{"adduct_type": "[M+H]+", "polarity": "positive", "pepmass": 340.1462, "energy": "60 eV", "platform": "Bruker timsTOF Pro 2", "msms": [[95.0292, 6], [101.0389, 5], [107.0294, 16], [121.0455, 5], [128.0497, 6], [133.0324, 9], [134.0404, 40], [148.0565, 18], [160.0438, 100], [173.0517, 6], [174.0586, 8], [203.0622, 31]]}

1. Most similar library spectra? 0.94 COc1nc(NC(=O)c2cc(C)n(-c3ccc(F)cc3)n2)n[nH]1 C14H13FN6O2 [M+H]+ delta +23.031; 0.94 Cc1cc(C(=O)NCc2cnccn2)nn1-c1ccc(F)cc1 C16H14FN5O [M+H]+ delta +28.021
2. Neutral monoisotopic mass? 339.1383
3. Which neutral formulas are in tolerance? C11H20ClF2N7O (+1.0 ppm), C13H24Cl2FN5 (-1.0 ppm), C19H18FN3O2 (+1.8 ppm), C17H23FNO3P (-3.1 ppm), C15H27Cl2NO3 (+6.3 ppm); 50 CHNOPSFCl formulas within 10 ppm
4. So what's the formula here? C19H18FN3O2
5. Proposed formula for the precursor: C19H19FN3O2+
6. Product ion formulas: 203.0622 C11H8FN2O+; 174.0586 C10H7FN2+; 173.0517 C10H6FN2+; 160.0438 C9H5FN2+; 95.0292 C6H4F+
7. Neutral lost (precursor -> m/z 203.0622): C8H11NO
8. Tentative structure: CCOc1ccc(NC(=O)c2cc(C)n(-c3ccc(F)cc3)n2)cc1
9. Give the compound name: N-(4-ethoxyphenyl)-1-(4-fluorophenyl)-5-methyl-1H-pyrazole-3-carboxamide
